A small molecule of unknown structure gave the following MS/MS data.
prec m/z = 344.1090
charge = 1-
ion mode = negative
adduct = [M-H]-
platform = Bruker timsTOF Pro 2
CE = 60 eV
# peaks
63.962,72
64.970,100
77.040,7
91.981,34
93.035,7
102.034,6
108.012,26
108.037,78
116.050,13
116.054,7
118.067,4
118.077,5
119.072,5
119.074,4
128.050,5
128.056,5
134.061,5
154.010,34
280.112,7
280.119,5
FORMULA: C14H20FN3O4S
SMILES: O=S(=O)(N(C)C)N1CCN(Cc2ccc(C(=O)O)cc2F)CC1
NAME: 4-{[4-(dimethylsulfamoyl)piperazin-1-yl]methyl}-3-fluorobenzoic acid
